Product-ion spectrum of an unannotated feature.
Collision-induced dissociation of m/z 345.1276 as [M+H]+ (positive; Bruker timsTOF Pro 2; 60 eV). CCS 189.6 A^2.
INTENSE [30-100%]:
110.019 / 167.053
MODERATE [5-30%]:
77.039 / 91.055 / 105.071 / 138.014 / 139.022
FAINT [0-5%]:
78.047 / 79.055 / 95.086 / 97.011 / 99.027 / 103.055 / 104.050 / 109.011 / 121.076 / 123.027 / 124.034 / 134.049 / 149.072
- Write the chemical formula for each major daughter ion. 167.053 C9H11OS+; 138.014 C7H6OS+; 110.019 C6H6S+
- The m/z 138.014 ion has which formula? C7H6OS+
- Marker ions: 77.039 = phenyl
- What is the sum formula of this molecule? C18H20N2O3S
- Best-matching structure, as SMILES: CCCc1cc(C(=O)Nc2ccc3c(c2)NC(=O)C(C)O3)sc1C
- What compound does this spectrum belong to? 5-methyl-N-(2-methyl-3-oxo-3,4-dihydro-2H-1,4-benzoxazin-6-yl)-4-propylthiophene-2-carboxamide
